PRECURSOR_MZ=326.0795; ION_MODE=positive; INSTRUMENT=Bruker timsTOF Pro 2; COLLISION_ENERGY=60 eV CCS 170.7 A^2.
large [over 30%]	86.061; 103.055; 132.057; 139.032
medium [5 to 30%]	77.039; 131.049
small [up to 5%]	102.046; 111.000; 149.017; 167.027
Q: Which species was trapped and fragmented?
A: [M+H]+
Q: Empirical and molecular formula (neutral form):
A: C15H16ClNO5
Q: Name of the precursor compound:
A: 4-(6-chloro-3,4-dihydro-2H-1-benzopyran-3-carbonyl)morpholine-3-carboxylic acid
Q: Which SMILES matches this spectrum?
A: O=C(O)C1COCCN1C(=O)C1COc2ccc(Cl)cc2C1
